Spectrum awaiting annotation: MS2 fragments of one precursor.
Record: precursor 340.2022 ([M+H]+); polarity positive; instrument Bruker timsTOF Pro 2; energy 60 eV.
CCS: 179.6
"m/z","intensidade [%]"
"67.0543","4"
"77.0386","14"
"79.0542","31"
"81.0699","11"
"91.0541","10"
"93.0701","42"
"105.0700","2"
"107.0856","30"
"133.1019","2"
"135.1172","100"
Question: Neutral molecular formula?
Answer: C20H25N3O2
Question: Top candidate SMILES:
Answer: C(#N)CCN(C(=O)c1cc(OC)ccn1)C12CC3CC(CC(C3)C1)C2
